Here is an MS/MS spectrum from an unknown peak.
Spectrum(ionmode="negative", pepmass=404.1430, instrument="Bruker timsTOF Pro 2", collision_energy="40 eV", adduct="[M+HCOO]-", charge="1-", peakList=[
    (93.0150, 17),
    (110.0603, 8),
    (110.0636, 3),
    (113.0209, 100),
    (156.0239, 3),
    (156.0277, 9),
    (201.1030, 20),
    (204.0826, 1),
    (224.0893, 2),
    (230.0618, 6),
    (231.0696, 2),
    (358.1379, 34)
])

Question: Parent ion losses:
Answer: CH2O2 (formic acid from the adduct) to 358.1379
Question: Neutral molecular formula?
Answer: C19H19F2N3O2
Question: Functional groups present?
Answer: amide; benzene ring; pyridine; piperidine; aryl fluoride
Question: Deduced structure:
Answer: O=C(NCc1cccnc1)C1CCN(C(=O)c2ccc(F)cc2F)CC1
